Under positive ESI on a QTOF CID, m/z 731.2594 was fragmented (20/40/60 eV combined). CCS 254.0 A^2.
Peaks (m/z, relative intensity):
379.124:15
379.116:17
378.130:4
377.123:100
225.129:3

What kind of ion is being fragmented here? [2M+Na]+. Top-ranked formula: C17H23ClN2O4. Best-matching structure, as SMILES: C(C(=O)NC)C1(O)CCCN(Cc2cc3c(cc2Cl)OCCO3)C1.
